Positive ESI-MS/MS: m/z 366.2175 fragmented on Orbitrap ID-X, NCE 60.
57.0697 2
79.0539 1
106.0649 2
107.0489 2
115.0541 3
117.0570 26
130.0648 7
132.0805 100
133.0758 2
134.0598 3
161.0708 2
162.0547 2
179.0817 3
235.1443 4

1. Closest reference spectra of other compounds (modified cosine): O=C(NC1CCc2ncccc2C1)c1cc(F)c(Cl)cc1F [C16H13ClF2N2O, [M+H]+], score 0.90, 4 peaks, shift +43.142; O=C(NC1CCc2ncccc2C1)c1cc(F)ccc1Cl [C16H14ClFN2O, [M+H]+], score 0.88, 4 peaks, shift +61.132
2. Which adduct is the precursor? [M+H]+
3. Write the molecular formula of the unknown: C22H27N3O2
4. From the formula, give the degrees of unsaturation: 11
5. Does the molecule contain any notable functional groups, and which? amide; pyridine
6. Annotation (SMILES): CC(C)CN(C(=O)c1cc(C2CC2)[nH]c(=O)c1)C1CCCc2cccnc21
